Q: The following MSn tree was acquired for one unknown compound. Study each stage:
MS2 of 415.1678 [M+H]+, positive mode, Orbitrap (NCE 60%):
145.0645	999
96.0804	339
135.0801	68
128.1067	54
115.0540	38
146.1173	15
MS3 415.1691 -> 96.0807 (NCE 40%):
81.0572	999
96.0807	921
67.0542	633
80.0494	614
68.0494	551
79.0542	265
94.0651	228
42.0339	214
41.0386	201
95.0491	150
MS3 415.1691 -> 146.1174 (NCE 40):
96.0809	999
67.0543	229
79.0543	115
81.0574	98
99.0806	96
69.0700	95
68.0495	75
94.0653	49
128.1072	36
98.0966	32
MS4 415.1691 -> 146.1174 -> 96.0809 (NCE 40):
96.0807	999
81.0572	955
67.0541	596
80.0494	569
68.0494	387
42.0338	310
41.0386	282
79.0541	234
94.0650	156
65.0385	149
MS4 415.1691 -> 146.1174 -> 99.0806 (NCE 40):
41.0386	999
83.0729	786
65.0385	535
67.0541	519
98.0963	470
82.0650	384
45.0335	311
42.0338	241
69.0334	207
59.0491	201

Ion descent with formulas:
C22H27N2O4S+ -(C16H17NO4S)-> C6H10N+
C22H27N2O4S+ -(C15H11NO2S)-> C7H16NO2+ -(CH6O2)-> C6H10N+
C22H27N2O4S+ -(C15H11NO2S)-> C7H16NO2+ -(CH5NO)-> C6H11O+
formula: C22H26N2O4S
smiles: COCC1(O)CCN(C(=O)c2ccsc2NC(=O)c2ccc3c(c2)CCC3)CC1
